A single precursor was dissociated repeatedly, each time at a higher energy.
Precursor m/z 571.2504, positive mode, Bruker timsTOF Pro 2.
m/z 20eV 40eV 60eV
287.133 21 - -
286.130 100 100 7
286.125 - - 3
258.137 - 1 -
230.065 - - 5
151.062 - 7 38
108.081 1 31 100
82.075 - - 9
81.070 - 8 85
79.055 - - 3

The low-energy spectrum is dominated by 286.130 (C14H16N5O2+), the high-energy spectrum by 108.081 (C7H10N+).
adduct: [2M+H]+
formula: C14H15N5O2
smiles: COc1cnc(-c2noc(C3(C#N)CCCCC3)n2)cn1
